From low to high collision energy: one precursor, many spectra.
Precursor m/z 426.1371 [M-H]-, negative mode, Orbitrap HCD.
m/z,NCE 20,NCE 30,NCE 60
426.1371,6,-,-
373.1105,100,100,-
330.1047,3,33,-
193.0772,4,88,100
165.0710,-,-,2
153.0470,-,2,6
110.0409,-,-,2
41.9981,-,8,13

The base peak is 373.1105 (C21H14FN4O2-) when the collision energy is low and 193.0772 (C13H9N2-) when it is high.
1. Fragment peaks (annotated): 373.1105 C21H14FN4O2-; 330.1047 C20H13FN3O-; 193.0772 C13H9N2-; 41.9981 CNO-
2. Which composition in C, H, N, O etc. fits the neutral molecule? C24H18FN5O2
3. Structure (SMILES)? N#CCCn1cc(C(=O)Nc2ccc(F)c(C(N)=O)c2)c(-c2cccc3ccccc23)n1
